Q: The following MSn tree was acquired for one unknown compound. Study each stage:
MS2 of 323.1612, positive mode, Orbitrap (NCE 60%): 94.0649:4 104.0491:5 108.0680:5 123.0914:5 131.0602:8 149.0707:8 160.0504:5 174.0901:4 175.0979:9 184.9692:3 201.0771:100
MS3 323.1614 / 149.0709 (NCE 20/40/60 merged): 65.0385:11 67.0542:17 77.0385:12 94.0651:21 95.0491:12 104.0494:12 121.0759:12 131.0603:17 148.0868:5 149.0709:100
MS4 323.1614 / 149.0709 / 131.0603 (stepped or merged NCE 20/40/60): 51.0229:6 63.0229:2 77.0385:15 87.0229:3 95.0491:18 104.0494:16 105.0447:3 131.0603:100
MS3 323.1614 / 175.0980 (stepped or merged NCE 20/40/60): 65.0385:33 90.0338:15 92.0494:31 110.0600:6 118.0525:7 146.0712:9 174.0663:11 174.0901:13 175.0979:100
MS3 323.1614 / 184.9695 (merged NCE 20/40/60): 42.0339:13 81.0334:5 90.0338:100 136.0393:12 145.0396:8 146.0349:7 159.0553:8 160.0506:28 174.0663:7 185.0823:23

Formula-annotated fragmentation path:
C17H19N6O+, minus C9H10N4 gives C8H9N2O+, minus H2O gives C8H7N2+
C17H19N6O+, minus C8H8N2O gives C9H11N4+
1. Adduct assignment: [M+H]+
2. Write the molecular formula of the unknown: C17H18N6O
3. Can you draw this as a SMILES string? CC(C)c1ncncc1C(=O)Nc1cccc(-c2nncn2C)c1
